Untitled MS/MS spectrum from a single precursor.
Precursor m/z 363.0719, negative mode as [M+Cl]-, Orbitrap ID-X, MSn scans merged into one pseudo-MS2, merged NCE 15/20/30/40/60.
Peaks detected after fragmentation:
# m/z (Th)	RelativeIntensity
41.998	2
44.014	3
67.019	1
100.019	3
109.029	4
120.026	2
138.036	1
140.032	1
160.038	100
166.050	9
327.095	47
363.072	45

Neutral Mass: 328.1035
Precursor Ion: C15H15ClF3N2O3-
Fragments: 327.095 C15H14F3N2O3-, 166.050 C8H8NO3-, 160.038 C7H5F3N-, 109.029 C6H5O2-
Neutral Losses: ClH (hydrogen chloride) to 327.095
Diagnostic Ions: 41.998 = cyanate
Formula: C15H15F3N2O3
Rdbe: 8
Groups: alcohol, urea, benzene ring, furan, trifluoromethyl
Smiles: O=C(NCCC(O)c1ccco1)Nc1ccc(C(F)(F)F)cc1
